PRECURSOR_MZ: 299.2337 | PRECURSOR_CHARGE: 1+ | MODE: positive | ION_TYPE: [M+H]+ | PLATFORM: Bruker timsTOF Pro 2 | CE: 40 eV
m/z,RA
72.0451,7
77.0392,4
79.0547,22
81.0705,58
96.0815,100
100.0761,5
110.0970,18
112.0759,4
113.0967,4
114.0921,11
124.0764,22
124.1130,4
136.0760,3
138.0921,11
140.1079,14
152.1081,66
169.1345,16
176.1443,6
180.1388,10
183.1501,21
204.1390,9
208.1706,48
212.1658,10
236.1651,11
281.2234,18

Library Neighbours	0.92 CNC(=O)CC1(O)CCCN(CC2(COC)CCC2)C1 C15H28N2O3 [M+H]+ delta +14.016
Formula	C16H30N2O3
Fragments	208.1706 C13H22NO+; 152.1081 C9H14NO+; 96.0815 C6H10N+; 81.0705 C6H9+; 79.0547 C6H7+
Groups	amide, alcohol, methoxy, tertiary amine, piperidine
Name	2-(3-hydroxy-1-{[1-(methoxymethyl)cyclobutyl]methyl}piperidin-3-yl)-N,N-dimethylacetamide
Smiles	COCC1(CN2CCCC(O)(CC(=O)N(C)C)C2)CCC1
